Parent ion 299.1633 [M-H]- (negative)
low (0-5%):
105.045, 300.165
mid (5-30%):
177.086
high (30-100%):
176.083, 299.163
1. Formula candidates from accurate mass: C15H20N6O (+2.4 ppm), C11H25FN2O6 (+3.0 ppm), C15H28N2S2 (+3.9 ppm), C14H24N2O5 (+6.8 ppm); 22 CHNOPSFCl formulas within 10 ppm
2. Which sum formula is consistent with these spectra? C15H20N6O
3. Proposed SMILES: CC(C)c1nnc2n1CCN(C(=O)c1n[nH]c3c1CCC3)C2
4. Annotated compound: 7-{1H,4H,5H,6H-cyclopenta[c]pyrazole-3-carbonyl}-3-(propan-2-yl)-5H,6H,7H,8H-[1,2,4]triazolo[4,3-a]pyrazine
5. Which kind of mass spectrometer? Bruker timsTOF Pro 2
6. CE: 20 eV
7. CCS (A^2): 180.2
